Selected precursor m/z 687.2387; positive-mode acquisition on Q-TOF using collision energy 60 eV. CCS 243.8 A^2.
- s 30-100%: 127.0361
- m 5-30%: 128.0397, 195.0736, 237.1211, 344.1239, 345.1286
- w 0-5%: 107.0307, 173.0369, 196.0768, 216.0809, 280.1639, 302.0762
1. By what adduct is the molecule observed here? [2M+H]+
2. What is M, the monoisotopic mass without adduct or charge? 343.1166
3. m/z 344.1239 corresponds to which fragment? C15H20F2N3O2S+
4. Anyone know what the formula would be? C15H19F2N3O2S
5. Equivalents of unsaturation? 7
6. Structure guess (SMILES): C(C)(C)n1cnc(S(=O)(=O)N(CC)Cc2ccc(F)c(F)c2)c1
